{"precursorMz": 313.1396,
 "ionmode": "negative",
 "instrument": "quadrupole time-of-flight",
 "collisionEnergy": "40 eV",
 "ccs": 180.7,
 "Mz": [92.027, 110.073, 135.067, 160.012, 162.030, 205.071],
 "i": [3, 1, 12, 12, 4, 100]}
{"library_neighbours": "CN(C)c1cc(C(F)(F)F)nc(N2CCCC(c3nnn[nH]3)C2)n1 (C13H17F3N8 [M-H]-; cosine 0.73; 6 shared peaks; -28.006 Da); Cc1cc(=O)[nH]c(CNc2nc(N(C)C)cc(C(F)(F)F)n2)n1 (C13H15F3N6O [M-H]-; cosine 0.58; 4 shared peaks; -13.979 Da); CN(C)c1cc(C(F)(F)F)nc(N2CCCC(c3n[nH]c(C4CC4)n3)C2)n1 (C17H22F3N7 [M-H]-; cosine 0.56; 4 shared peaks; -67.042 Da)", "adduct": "[M-H]-", "neutral_mass": "314.1467", "candidate_formulas": "C13H17F3N6 (+0.6 ppm), C13H25F2O4P (+3.3 ppm), C15H20F2N2O3 (+8.5 ppm); 39 CHNOPSFCl formulas within 10 ppm", "formula": "C13H17F3N6", "precursor_ion": "C13H16F3N6-", "fragments": "205.071 C7H8F3N4-; 162.030 C5H3F3N3-; 160.012 C5HF3N3-; 135.067 C6H7N4-", "smiles": "Cc1nc(CNc2nc(N(C)C)cc(C(F)(F)F)n2)[nH]c1C"}
